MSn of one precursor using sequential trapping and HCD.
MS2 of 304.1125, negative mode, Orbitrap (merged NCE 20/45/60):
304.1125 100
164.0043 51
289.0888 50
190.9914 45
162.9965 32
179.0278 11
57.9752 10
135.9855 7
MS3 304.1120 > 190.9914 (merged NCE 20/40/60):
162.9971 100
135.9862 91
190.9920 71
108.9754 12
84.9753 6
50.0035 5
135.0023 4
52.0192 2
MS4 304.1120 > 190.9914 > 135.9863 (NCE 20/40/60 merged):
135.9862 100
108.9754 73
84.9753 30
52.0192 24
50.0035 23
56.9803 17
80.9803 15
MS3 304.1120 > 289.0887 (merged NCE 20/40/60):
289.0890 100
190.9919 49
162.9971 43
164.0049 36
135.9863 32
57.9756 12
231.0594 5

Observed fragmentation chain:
C15H18N3O2S- -(C7H15N)-> C8H3N2O2S- -(C2HNO)-> C6H2NOS-
C15H18N3O2S- -(CH3)-> C14H15N3O2S-
1. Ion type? [M-H]-
2. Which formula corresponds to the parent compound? C15H19N3O2S
3. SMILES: c12ccc(OC)cc1sc(NC(=O)CC1CCNCC1)n2
